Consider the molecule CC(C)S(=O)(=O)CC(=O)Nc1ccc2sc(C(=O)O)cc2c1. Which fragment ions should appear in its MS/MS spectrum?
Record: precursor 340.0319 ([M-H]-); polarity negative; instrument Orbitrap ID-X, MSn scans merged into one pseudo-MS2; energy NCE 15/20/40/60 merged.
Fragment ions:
41.9984 = 25 CNO-, 56.9803 = 4 C2HS-
60.9752 = 4 CHOS-, 63.9623 = 18 O2S-
78.9857 = 24 CH3O2S-, 80.9805 = 4
103.9574 = 2 C2O3S-, 107.0172 = 11 C3H7O2S-
121.0326 = 12 C4H9O2S-, 130.9962 = 5 C8H3S-
133.0117 = 4 C8H5S-, 146.0070 = 3 C8H4NS-
147.0147 = 34 C8H5NS-, 148.0226 = 6 C8H6NS-
174.0018 = 100 C9H4NOS-, 188.0175 = 7 C10H6NOS-
217.9910 = 11 C10H4NO3S-, 296.0417 = 50 C13H14NO3S2-
340.0316 = 13 C14H14NO5S2-
